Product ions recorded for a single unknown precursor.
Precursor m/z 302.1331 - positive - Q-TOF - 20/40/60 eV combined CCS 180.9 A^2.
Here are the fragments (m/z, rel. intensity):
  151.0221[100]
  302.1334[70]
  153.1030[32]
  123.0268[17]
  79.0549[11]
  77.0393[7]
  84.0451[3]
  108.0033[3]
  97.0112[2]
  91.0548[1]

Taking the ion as [M+H]+, the neutral mass is 302.1331 - 1.0073 = 301.1258 Da.
formula_candidates=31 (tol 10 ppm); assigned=C16H19N3OS; error=+3.1 ppm; rdbe=9
Breaking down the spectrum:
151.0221 C8H7OS+, loss of C8H13N3
123.0268 C7H7S+, loss of C9H13N3O
79.0549 C6H7+, loss of C10H13N3OS
77.0393 C6H5+, loss of C10H15N3OS; phenyl
Fragmentation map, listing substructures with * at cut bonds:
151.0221 *C(=O)c1ccc(SC)cc1
123.0268 *c1ccc(SC)cc1
79.0549 *c1ccc(*)cc1
77.0393 *c1ccc(*)cc1
Identified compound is N-[6-methyl-2-(propan-2-yl)pyrimidin-4-yl]-4-(methylsulfanyl)benzamide; C16H19N3OS; CSc1ccc(C(=O)Nc2cc(C)nc(C(C)C)n2)cc1
